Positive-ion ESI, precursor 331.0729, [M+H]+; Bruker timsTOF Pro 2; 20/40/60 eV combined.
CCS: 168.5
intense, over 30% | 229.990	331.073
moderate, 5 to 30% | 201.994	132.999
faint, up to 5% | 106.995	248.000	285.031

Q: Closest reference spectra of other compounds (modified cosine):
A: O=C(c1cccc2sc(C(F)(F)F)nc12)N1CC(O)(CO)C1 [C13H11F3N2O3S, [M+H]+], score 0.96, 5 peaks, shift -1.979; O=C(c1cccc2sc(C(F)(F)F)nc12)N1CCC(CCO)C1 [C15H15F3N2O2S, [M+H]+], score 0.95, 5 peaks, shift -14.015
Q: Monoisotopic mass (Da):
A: 330.0650
Q: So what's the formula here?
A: C14H13F3N2O2S
Q: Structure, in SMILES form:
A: CCOC1CN(C(=O)c2cccc3sc(C(F)(F)F)nc23)C1
